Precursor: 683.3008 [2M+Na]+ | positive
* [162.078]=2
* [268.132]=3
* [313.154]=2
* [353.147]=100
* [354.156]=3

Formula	C16H21F3N2O2
Smiles	Cc1cc(CN2CCCC(O)(CC(N)=O)C2)ccc1C(F)(F)F
Instrument	Bruker timsTOF Pro 2
Collision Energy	60 eV
Ccs	237.5
